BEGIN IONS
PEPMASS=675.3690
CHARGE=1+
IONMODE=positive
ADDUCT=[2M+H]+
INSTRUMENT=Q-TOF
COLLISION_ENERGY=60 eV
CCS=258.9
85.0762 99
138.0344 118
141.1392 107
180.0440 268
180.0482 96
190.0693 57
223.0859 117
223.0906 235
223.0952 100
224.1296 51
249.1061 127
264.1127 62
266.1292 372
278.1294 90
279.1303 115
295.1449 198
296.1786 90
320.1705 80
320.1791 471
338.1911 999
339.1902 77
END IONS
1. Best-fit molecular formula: C17H24FN3O3
2. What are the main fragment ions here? 295.1449 C15H20FN2O3+, 278.1294 C14H17FN3O2+, 266.1292 C16H16N3O+, 141.1392 C8H17N2+, 85.0762 C4H9N2+
3. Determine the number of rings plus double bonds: 7
4. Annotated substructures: amide; alcohol; tertiary amine; benzene ring; piperazine; aryl fluoride
5. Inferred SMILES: CCC(CO)N1CCN(C(=O)c2cc(NC(C)=O)ccc2F)CC1
